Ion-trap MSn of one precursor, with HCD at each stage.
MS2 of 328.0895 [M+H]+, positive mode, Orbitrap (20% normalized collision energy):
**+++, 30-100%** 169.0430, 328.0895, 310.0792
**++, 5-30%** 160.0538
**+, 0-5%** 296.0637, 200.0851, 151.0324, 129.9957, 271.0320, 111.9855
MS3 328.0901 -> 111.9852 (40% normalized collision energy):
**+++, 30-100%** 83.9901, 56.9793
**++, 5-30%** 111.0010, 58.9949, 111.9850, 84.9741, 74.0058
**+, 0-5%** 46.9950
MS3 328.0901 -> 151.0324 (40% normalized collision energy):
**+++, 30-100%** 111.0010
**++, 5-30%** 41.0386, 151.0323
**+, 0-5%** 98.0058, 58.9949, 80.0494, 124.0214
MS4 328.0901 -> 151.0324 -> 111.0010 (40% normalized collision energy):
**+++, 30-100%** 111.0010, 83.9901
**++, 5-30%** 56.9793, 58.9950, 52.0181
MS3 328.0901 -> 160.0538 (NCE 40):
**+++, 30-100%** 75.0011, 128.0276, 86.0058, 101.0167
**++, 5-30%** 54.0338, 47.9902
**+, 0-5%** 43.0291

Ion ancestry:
C12H18N5O2S2+ -(C8H16N4OS)-> C4H2NOS+
C12H18N5O2S2+ -(C5H11N3O2S)-> C7H7N2S+ -(C3H4)-> C4H3N2S+
C12H18N5O2S2+ -(C7H8N2OS)-> C5H10N3OS+
Which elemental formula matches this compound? C12H17N5O2S2. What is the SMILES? COCCc1nsc(NC(C)CNC(=O)c2ccsn2)n1.
